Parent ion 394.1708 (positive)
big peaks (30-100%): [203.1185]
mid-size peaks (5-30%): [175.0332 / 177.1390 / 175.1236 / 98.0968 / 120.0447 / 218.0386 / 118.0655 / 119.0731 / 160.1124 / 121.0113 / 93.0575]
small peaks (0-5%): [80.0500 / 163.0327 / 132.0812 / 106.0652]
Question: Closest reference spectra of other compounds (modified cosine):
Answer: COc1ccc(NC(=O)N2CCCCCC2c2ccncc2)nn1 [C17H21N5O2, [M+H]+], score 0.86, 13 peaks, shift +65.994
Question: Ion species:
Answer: [M+H]+
Question: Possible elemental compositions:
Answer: C21H23N5OS (+3.0 ppm), C15H23ClF3N7 (-5.2 ppm), C17H29Cl2F4N (+5.6 ppm); 102 CHNOPSFCl formulas within 10 ppm
Question: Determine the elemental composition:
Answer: C21H23N5OS
Question: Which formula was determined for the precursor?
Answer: C21H24N5OS+
Question: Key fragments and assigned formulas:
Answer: 218.0386 C10H8N3OS+, 203.1185 C12H15N2O+, 177.1390 C11H17N2+, 175.1236 C11H15N2+, 175.0332 C9H7N2S+, 120.0447 C7H6NO+, 118.0655 C8H8N+, 98.0968 C6H12N+
Question: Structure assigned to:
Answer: N-[(5-phenyl-1,3,4-thiadiazol-2-yl)methyl]-2-(pyridin-4-yl)azepane-1-carboxamide
Question: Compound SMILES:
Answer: O=C(NCc1nnc(-c2ccccc2)s1)N1CCCCCC1c1ccncc1
Question: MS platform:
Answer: Bruker timsTOF Pro 2
Question: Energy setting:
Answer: 40 eV
Question: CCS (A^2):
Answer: 192.9
